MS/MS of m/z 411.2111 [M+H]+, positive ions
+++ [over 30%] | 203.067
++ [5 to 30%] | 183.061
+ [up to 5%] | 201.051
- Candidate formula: C22H24F2N6
- Which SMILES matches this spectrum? Fc1ccc(C(c2ccc(F)cc2)N2CCN(Cc3nnnn3C3CC3)CC2)cc1
- Which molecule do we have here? 1-[bis(4-fluorophenyl)methyl]-4-[(1-cyclopropyl-1H-1,2,3,4-tetrazol-5-yl)methyl]piperazine
- MS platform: Bruker timsTOF Pro 2
- CE: 40 eV
- CCS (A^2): 196.5
